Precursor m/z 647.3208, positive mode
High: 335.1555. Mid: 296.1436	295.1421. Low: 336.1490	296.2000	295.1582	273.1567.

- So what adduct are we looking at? [2M+Na]+
- Monoisotopic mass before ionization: 312.1649
- What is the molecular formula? C16H22F2N2O2
- Determine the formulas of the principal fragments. 295.1421 C16H20N2NaO2+
- Which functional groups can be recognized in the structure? amide, aniline nitrogen, benzene ring, pyrrolidine
- Structure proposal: CC(C)CC(=O)NC1CCN(c2ccccc2OC(F)F)C1
- Instrument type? Bruker timsTOF Pro 2
- Collision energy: 40 eV
- CCS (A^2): 227.4
